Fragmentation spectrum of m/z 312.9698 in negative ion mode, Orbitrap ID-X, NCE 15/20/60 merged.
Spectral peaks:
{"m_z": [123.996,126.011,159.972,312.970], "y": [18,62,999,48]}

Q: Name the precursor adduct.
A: [M-H]-
Q: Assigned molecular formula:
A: C13H9Cl3N2O
Q: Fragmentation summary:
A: 159.972 C6H4Cl2N-, 126.011 C6H5ClN-
Q: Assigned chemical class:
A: Benzenoids > Benzene and substituted derivatives > Halobenzenes
Q: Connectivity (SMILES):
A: O=C(Nc1ccc(Cl)cc1)Nc1ccc(Cl)c(Cl)c1
Q: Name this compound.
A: Triclocarban
